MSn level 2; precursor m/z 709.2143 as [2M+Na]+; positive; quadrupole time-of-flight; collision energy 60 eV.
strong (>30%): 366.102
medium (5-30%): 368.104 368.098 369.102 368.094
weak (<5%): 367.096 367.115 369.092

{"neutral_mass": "343.1121", "formula": "C15H22ClN3O2S"}
